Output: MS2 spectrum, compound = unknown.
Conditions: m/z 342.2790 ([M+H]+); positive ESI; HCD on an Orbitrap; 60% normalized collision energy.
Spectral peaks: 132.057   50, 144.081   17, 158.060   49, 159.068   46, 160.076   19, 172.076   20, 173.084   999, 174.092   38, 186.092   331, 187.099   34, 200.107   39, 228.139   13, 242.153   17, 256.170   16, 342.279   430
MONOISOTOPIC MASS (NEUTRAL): 341.2719
Calculated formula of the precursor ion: C23H36NO+
Determine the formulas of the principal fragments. 200.107 C13H14NO+, 186.092 C12H12NO+, 173.084 C11H11NO+, 159.068 C10H9NO+, 158.060 C10H8NO+
Label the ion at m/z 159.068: C10H9NO+
Anyone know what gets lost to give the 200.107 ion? C10H22
Best-fit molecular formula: C23H35NO
What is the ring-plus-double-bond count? 7
Name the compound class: Organoheterocyclic compounds > Quinolines and derivatives > Quinolones and derivatives
functional_groups: benzene ring; pyridine; long alkyl chain
Enter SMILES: CCCCCCCCCCCCCc1cc(=O)c2ccccc2n1C
What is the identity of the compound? Dihydroevocarpine
Anyone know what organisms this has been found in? Tetradium ruticarpum
